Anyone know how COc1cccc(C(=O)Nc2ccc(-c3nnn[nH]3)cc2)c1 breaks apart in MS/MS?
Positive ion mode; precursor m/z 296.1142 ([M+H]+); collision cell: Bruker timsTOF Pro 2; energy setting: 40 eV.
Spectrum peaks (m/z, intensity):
77.039 13 C6H5+
90.034 3 C6H4N+
92.026 6
94.042 7
105.044 2
107.049 44 C7H7O+
109.065 11 C7H9O+
132.056 21
135.044 100 C8H7O2+
197.096 2
268.106 3
